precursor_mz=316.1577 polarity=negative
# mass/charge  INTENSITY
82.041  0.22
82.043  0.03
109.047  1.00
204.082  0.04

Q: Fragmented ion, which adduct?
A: [M-H]-
Q: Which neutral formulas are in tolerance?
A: C16H20FN5O (-0.7 ppm), C15H24FNO5 (+3.5 ppm), C11H23N7O2S (+5.0 ppm), C9H25FN5O4P (+6.8 ppm), C13H24ClN5O2 (+9.8 ppm); 25 CHNOPSFCl formulas within 10 ppm
Q: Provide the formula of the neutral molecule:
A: C16H20FN5O
Q: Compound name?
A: 1-(5-fluoro-2-methyl-1,2,3,4-tetrahydronaphthalen-1-yl)-3-[(1-methyl-1H-1,2,4-triazol-5-yl)methyl]urea
Q: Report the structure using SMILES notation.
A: O=C(NCc1ncnn1C)NC1c2cccc(F)c2CCC1C
Q: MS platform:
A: Bruker timsTOF Pro 2
Q: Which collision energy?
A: 40 eV
Q: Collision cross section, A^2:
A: 174.7
